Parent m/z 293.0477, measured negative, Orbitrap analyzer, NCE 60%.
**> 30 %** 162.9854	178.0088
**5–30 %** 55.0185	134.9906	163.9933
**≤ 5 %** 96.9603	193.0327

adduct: [M-H]-
precursor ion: C14H13O5S-
formula: C14H14O5S
class: Benzothiophenes / 1-benzothiophenes
name: MSA-2
smiles: COc1cc2cc(C(=O)CCC(=O)O)sc2cc1OC
